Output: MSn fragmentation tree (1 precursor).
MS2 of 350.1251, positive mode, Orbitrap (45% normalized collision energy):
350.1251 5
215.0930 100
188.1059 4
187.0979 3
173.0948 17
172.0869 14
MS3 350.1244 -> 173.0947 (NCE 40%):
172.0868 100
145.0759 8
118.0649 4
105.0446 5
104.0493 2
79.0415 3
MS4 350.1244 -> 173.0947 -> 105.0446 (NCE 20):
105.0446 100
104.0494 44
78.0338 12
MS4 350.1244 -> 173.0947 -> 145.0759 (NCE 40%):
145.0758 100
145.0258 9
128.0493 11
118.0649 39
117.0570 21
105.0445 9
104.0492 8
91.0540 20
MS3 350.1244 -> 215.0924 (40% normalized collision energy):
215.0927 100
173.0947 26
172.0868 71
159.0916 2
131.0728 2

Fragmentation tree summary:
C18H16N5O3+ -(C8H5N2O3)-> C10H11N3+ -(CH2N)-> C9H9N2+
C18H16N5O3+ -(C7H5NO2)-> C11H11N4O+
1. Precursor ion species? [M+H]+
2. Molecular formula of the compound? C18H15N5O3
3. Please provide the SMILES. Cn1nc(-c2ccncc2)cc1CNC(=O)c1cc(-c2ccco2)on1
